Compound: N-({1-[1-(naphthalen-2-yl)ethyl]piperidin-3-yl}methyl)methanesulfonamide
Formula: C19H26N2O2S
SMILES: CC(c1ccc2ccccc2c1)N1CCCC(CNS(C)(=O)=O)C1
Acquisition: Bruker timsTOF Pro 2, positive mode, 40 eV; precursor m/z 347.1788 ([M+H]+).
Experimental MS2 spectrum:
mz = 193.101, 155.086, 154.078, 153.070
relative abundance = 0.125, 1.000, 0.038, 0.059
annotation = C15H13+, C12H11+, C12H10+, C12H9+
Ion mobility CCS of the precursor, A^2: 183.6
